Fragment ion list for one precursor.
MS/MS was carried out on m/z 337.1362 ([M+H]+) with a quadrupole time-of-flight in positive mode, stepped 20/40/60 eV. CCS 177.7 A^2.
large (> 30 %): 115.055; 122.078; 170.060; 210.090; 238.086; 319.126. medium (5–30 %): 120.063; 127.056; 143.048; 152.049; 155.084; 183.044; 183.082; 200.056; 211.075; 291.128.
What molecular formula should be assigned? C17H18F2N2O3
Name: N-(2,2-difluoroethyl)-N-(2-hydroxypropyl)-4H,5H-naphtho[2,1-d][1,2]oxazole-3-carboxamide
Write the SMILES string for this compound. CC(O)CN(CC(F)F)C(=O)c1noc2c1CCc1ccccc1-2
